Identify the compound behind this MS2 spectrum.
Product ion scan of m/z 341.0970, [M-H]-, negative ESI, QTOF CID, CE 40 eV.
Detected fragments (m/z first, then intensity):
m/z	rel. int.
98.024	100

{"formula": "C18H18N2O3S", "rdbe": "11", "groups": "amide; imide; benzene ring; thiophene", "smiles": "Cc1ccsc1-c1cccc(NC(=O)CCN2C(=O)CCC2=O)c1"}
